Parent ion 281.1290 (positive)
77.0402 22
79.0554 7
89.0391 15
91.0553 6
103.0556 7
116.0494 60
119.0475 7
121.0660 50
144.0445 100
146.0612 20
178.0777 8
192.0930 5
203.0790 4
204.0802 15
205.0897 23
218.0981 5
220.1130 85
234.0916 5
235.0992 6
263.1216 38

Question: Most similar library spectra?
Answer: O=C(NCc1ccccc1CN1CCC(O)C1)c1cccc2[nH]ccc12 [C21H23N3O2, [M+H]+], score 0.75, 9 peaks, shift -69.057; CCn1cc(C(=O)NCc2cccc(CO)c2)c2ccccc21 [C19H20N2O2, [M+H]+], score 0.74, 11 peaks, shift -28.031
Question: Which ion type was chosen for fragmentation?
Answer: [M+H]+
Question: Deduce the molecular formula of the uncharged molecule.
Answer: C17H16N2O2
Question: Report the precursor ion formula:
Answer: C17H17N2O2+
Question: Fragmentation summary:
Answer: 146.0612 C9H8NO+; 144.0445 C9H6NO+; 121.0660 C8H9O+; 119.0475 C8H7O+; 116.0494 C8H6N+; 103.0556 C8H7+; 89.0391 C7H5+; 77.0402 C6H5+
Question: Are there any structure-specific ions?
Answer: 91.0553 = benzyl/tropylium, 77.0402 = phenyl
Question: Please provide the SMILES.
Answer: O=C(NCc1cccc(CO)c1)c1ccc2cc[nH]c2c1
Question: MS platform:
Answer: Bruker timsTOF Pro 2
Question: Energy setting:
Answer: 20/40/60 eV combined
Question: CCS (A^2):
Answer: 231.6
